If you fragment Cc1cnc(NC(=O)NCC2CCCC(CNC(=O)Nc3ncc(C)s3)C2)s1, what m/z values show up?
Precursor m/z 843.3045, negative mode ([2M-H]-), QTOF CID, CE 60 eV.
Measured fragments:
DOMINANT, over 30%: 113.018; 281.142; 307.124
MINOR, up to 5%: 282.150
CCS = 278.1
